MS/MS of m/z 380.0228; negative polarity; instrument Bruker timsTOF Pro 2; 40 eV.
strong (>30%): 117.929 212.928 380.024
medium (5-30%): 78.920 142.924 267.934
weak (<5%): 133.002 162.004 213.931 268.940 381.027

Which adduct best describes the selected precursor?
[M-H]-
Give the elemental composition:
C13H15BrF3N3O2
Proposed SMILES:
C1CN(C(=O)c2n[nH]c(C(F)(F)F)c2Br)C1C1CCOCC1
Identify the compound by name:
4-bromo-3-[2-(oxan-4-yl)azetidine-1-carbonyl]-5-(trifluoromethyl)-1H-pyrazole
